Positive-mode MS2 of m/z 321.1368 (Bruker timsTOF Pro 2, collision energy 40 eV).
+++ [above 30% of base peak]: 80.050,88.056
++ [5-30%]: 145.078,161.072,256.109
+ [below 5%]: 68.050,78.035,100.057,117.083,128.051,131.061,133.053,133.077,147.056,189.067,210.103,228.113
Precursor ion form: [M+H]+
Which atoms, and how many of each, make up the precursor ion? C15H18FN4O3+
Which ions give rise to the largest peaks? 161.072 C6H10FN2O2+, 145.078 C6H10FN2O+, 133.077 C5H10FN2O+, 88.056 C4H7FN+
Based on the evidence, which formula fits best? C15H17FN4O3
What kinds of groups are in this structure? amide, lactam, tertiary amine, benzene ring, pyrrolidine
Output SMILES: NC(=O)C1CC(F)CN1CC(=O)N1CC(=O)Nc2ccccc21
